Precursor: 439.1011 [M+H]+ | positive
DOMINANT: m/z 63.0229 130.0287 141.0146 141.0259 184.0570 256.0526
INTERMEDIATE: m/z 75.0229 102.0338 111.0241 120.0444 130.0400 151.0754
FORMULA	C24H17ClF2N2O2
FRAGMENTS	184.0570 C9H8F2NO+; 141.0146 C7H3F2O+; 130.0287 C8H4NO+
SMILES	c1ccc2c(c1)C1(c3ccc(Cl)c(C)c3)N(C(=O)c3ccc(F)c(F)c3)CCN1C2=O
NAME	(R)-VU 6008667
INSTRUMENT	Orbitrap ID-X, MSn scans merged into one pseudo-MS2
COLLISION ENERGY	stepped or merged NCE 20/30/40/60
